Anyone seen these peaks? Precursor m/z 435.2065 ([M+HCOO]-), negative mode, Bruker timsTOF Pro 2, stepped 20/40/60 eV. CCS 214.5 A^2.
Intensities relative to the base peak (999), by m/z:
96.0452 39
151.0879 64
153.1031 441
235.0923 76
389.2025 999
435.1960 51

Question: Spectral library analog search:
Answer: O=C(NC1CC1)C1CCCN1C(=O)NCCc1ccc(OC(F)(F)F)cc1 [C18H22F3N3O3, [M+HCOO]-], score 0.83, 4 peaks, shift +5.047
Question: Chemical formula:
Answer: C20H30N4O2S
Question: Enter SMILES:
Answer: CN1CC2C(CCCN2C(=O)NCC2CCN(Cc3cccs3)CC2)C1=O
